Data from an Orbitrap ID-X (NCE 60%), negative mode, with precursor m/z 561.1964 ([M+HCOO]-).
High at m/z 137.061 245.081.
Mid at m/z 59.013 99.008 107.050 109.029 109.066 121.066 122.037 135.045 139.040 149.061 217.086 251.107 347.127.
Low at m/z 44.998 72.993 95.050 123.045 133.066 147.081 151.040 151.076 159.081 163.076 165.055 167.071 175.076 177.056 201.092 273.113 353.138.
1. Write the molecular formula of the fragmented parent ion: C28H33O12-
2. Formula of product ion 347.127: C22H19O4-
3. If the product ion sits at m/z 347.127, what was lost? C6H14O8
4. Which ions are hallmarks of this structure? 59.013 = acetate or sugar cross-ring ion
5. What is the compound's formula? C27H32O10
6. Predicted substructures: ester; lactone; ketone; alcohol; methoxy; furan; epoxide
7. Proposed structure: COC(=O)C(O)C1C2(C)CC3(O)C(C(=O)C2O)C24OC25CC(=O)OC(c2ccoc2)C5(C)CCC4C13C
